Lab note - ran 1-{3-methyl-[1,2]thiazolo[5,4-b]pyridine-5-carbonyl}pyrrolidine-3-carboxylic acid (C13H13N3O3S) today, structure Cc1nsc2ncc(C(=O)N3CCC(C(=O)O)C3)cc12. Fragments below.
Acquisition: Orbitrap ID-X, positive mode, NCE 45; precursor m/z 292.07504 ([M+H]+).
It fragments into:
* (68.04940, 2.3%) [C4H6N+]
* (114.05492, 3.5%) [C5H8NO2+]
* (151.03242, 11.1%) [C7H7N2S+]
* (167.02748, 12.6%)
* (177.01183, 38.2%) [C8H5N2OS+]
* (179.02743, 100.0%) [C8H7N2OS+]
